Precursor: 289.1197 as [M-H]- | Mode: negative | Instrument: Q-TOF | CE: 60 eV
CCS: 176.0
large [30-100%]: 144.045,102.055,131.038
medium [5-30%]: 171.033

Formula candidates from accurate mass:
C7H20ClFN6O3 (+0.1 ppm), C15H18N2O4 (+1.1 ppm), C14H23ClO4 (-5.2 ppm), C16H19FN2S (+5.8 ppm); 28 CHNOPSFCl formulas within 10 ppm
Which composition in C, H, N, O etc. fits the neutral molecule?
C15H18N2O4
Deduce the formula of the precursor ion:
C15H17N2O4-
Double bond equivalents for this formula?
8
Assigned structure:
COc1ccc2c(ccn2CC(=O)NC(C)CC(=O)O)c1
